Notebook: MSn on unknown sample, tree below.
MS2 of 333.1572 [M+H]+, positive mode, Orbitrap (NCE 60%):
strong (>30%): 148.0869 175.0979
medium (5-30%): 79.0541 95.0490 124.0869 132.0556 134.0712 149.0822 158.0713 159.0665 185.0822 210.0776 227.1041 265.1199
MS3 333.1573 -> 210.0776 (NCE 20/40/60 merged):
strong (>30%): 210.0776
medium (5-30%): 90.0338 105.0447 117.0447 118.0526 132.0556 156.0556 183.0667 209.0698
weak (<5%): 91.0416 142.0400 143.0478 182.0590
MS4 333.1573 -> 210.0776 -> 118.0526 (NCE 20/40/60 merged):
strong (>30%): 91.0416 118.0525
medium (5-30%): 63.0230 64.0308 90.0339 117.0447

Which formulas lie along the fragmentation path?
C17H17N8+ -(C6H9N3)-> C11H8N5+ -(C4H2N3)-> C7H6N2+
- Suggest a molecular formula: C17H16N8
- Any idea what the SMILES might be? c1cc(Nc2cc(C3CC3)[nH]n2)nc(Nc2ccc3nc[nH]c3c2)n1
